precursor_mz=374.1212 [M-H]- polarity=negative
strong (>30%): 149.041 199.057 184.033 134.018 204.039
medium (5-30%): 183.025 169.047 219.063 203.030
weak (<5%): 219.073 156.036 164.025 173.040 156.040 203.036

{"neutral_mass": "375.1282", "formula": "C20H19F2NO4", "groups": "carboxylic acid; amide; methoxy; benzene ring; piperidine; aryl fluoride", "smiles": "COc1ccc(-c2ccc(C(=O)N3CCCC(C(=O)O)C3)c(F)c2)c(F)c1", "instrument": "Bruker timsTOF Pro 2", "collision_energy": "60 eV", "ccs": "197.7"}
